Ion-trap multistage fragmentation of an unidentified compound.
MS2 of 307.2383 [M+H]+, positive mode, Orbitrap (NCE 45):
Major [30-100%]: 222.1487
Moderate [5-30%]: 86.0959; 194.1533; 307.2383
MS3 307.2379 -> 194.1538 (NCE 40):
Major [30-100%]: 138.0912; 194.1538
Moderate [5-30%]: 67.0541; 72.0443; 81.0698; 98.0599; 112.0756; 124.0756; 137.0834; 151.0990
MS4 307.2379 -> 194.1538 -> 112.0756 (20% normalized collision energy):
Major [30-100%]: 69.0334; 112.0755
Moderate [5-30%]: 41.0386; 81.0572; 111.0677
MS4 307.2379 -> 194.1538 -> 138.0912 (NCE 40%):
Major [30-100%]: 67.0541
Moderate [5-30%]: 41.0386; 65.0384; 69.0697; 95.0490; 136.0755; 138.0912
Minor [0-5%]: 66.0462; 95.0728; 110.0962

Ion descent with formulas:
C18H31N2O2+ -(C6H11NO)-> C12H20NO+ -(C6H10)-> C6H10NO+
C18H31N2O2+ -(C6H11NO)-> C12H20NO+ -(C4H8)-> C8H12NO+
- State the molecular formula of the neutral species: C18H30N2O2
- Connectivity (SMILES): CC12CCC(C(=O)NCCN3CCCCC3)(CC1=O)C2(C)C
